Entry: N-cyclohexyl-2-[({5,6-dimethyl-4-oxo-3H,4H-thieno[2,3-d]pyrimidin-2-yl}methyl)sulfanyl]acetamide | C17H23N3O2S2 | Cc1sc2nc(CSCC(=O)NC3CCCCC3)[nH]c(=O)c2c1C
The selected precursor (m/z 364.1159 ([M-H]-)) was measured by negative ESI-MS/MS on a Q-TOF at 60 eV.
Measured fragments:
150.038|4,
152.018|10,
178.021|5,
191.028|14,
192.036|6,
193.044|100,
205.045|8,
224.009|4
